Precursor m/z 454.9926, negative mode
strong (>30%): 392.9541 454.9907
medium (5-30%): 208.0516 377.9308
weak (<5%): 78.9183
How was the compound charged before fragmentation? [M-H]-. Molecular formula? C17H15BrClFN4O3. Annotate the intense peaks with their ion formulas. 392.9541 C15H8BrClFN4O-; 78.9183 Br-. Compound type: Organoheterocyclic compounds > Benzimidazoles. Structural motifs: amide; alcohol; aniline nitrogen; benzene ring; imidazole; aryl fluoride; aryl chloride. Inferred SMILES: Cn1cnc2c(F)c(Nc3ccc(Br)cc3Cl)c(C(=O)NOCCO)cc21. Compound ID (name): Selumetinib. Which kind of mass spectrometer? Orbitrap ID-X. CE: 20% (normalized).
